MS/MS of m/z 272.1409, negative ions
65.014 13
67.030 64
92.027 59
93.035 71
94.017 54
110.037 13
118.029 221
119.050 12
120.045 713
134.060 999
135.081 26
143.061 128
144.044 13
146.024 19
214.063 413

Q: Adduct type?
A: [M-H]-
Q: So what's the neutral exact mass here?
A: 273.1477
Q: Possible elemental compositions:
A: C15H19N3O2 (+1.6 ppm), C10H22F3N3S (-1.7 ppm), C13H24NO3P (-4.4 ppm), C10H19F4N3O (+6.4 ppm), C9H21F2N3O4 (-6.7 ppm); 12 CHNOPSFCl formulas within 10 ppm
Q: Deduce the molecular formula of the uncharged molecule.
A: C15H19N3O2
Q: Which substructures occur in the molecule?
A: amide; benzene ring; pyrazole
Q: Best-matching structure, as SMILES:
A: CC(C)Oc1ccc(C(C)NC(=O)c2cc[nH]n2)cc1
Q: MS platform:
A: Bruker timsTOF Pro 2
Q: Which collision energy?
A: 40 eV
Q: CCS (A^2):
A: 178.5
